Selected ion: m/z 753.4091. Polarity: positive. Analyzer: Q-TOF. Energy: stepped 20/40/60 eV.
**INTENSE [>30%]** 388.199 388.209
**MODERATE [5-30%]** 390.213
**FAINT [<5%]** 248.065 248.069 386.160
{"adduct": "[2M+Na]+", "neutral_mass": "365.2103", "formula": "C22H27N3O2", "fragments": "388.199 C22H27N3NaO2+", "rdbe": "11", "smiles": "c12ccccc1ccc(C(=O)NCCC(=O)N1CCCN3CCCC3C1)c2"}
